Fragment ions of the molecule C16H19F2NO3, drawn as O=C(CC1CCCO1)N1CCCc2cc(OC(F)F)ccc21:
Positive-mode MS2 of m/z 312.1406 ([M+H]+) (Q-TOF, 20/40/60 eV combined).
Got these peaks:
abundant [over 30%]: 312.142 [C16H20F2NO3+] 200.089 [C10H12F2NO+]
less abundant [5 to 30%]: 226.069 [C11H10F2NO2+] 198.051 172.058 [C8H8F2NO+] 148.041 130.066 122.061 71.051 [C4H7O+]
low abundance [up to 5%]: 294.130 [C16H18F2NO2+] 158.061 148.076 [C9H10NO+]
Ion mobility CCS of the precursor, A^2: 171.0
